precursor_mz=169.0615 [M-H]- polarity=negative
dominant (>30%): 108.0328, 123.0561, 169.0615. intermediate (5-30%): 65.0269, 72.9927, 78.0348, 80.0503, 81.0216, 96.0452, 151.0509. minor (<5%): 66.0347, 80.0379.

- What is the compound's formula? C7H10N2O3
- Identify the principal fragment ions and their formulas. 151.0509 C7H7N2O2-; 123.0561 C6H7N2O-; 108.0328 C5H4N2O-; 96.0452 C5H6NO-; 80.0503 C5H6N-
- Which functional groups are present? carboxylic acid; alcohol; pyrazole
- 2D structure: Cn1cc(CC(O)C(=O)O)cn1
- Instrument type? Orbitrap ID-X, MSn scans merged into one pseudo-MS2
- Collision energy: stepped or merged NCE 20/30/40/60
